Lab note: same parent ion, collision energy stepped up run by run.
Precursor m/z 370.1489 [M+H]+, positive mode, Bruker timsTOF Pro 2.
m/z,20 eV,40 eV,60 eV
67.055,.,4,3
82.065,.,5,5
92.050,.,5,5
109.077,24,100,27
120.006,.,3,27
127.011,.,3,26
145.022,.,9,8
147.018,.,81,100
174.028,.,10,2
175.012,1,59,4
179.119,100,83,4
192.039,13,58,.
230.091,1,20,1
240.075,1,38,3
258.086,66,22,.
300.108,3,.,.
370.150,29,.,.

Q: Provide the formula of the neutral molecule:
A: C16H18F3N5O2
Q: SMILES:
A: CC(C)c1nc(C2(NC(=O)c3cncc(C(F)(F)F)n3)CCCC2)no1
